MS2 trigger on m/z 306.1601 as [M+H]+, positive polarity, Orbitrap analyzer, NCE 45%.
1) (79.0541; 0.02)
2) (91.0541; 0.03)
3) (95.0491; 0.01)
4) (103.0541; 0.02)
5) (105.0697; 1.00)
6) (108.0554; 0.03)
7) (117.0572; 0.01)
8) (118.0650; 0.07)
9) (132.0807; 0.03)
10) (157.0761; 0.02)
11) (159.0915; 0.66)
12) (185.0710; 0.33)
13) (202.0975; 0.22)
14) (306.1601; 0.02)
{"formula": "C19H19N3O", "precursor_ion": "C19H20N3O+", "fragments": "202.0975 C11H12N3O+; 185.0710 C11H9N2O+; 159.0915 C10H11N2+; 118.0650 C8H8N+; 105.0697 C8H9+; 91.0541 C7H7+", "rdbe": "12", "smiles": "Cc1cc(C(=O)NC(C)c2ccccc2)n(-c2ccccc2)n1"}
